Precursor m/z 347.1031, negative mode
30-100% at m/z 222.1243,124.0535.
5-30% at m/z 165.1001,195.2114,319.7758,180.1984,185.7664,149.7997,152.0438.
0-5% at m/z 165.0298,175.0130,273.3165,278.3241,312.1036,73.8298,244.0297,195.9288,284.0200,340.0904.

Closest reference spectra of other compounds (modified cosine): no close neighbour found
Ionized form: [M-H]-
Candidate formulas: C15H17ClN6O2 (+0.6 ppm), C13H16N8O2S (-3.8 ppm), C21H12N6 (-5.7 ppm); 99 CHNOPSFCl formulas within 10 ppm
Composition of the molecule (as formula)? C15H17ClN6O2
Structure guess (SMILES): CC(NC(=O)Cn1cnnn1)C(=O)N1CCc2c(Cl)cccc2C1
Which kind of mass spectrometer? Bruker timsTOF Pro 2
Collision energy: 40 eV
CCS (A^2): 185.5
